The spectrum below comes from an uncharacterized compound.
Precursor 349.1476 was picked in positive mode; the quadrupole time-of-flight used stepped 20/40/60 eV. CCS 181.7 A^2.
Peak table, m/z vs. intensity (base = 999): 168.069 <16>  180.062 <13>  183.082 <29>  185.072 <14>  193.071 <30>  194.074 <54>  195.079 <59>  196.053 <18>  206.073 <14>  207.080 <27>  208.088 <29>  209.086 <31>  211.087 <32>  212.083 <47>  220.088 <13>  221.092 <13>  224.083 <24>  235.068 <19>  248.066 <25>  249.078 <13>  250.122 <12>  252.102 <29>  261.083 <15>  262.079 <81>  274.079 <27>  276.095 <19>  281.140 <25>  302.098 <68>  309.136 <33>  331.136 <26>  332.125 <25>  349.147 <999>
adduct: [M+H]+
neutral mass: 348.1398
precursor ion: C17H19F2N4O2+
formula: C17H18F2N4O2
rdbe: 10
smiles: N#Cc1cnc2ccc(OC(F)F)cc2c1N1CCN(CCO)CC1
name: 6-(difluoromethoxy)-4-[4-(2-hydroxyethyl)piperazin-1-yl]quinoline-3-carbonitrile
